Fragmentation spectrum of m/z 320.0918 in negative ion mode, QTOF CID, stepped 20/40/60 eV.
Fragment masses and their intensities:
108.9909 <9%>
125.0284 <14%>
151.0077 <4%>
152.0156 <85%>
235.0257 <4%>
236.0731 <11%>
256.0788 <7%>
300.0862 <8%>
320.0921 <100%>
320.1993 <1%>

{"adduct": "[M-H]-", "neutral_losses": "FH (hydrogen fluoride) to 300.0862", "formula": "C14H15F4NO3", "smiles": "c1cc(F)cc(NC(=O)CC(F)(F)F)c1OCC1CCCO1"}
